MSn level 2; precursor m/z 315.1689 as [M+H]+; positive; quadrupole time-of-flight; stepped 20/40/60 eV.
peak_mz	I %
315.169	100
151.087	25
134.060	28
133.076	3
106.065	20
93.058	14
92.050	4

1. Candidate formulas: C18H25ClF2 (+1.1 ppm), C10H26N4O5S (-2.4 ppm), C15H26ClF3O (-2.6 ppm), C16H21F3N2O (+3.3 ppm), C15H23FN2O4 (-8.2 ppm); 33 CHNOPSFCl formulas within 10 ppm
2. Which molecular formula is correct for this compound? C16H21F3N2O
3. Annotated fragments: 151.087 C8H11N2O+; 134.060 C8H8NO+; 106.065 C7H8N+
4. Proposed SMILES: O=C(CCc1cccnc1)NC1CCCCC1CC(F)(F)F
